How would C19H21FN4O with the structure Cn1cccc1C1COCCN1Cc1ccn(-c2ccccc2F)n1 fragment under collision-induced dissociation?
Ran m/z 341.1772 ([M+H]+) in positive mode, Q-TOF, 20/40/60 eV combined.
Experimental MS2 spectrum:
mz_array = np.array([341.178, 260.120, 246.104, 218.109, 175.067, 166.110, 150.092, 148.056, 135.048, 134.040, 128.050, 124.076, 122.040, 108.081, 96.081, 95.030, 94.066])
intensity_array = np.array([2.9, 11.4, 9.8, 37.3, 100.0, 2.4, 2.5, 7.7, 12.2, 3.5, 3.8, 16.2, 4.3, 2.5, 2.7, 2.1, 2.2])
annotation = ["C19H22FN4O+", "C14H15FN3O+", "C13H13FN3O+", "C12H13FN3+", "C10H8FN2+", "C9H14N2O+", "C9H12NO+", "", "", "", "C9H6N+", "C7H10NO+", "", "C7H10N+", "C6H10N+", "C6H4F+", "C6H8N+"]
